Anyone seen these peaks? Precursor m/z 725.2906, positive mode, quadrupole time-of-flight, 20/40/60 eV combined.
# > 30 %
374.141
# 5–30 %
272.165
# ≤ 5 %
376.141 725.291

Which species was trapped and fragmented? [2M+Na]+. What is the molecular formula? C18H25NO4S.
